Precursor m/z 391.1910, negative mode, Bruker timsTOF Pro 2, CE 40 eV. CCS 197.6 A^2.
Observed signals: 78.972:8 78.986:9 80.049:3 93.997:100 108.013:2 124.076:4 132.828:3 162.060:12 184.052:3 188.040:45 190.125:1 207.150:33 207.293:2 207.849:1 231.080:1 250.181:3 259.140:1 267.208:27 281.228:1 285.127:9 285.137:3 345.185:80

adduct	[M+HCOO]-
neutral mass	346.1926
precursor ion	C17H31N2O6S-
fragments	345.185 C16H29N2O4S-, 285.127 C13H21N2O3S-, 267.208 C15H27N2O2-, 207.150 C12H19N2O-, 188.040 C7H10NO3S-, 162.060 C6H12NO2S-, 93.997 CH4NO2S-, 78.986 CH3O2S-
neutral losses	CH2O2 (formic acid from the adduct) to 345.185
formula	C16H30N2O4S
rdbe	3
groups	amide; sulfonamide; piperidine
smiles	CC(C)OC1CC(NC(=O)C2CCN(S(C)(=O)=O)CC2)C1(C)C
name	N-[2,2-dimethyl-3-(propan-2-yloxy)cyclobutyl]-1-methanesulfonylpiperidine-4-carboxamide
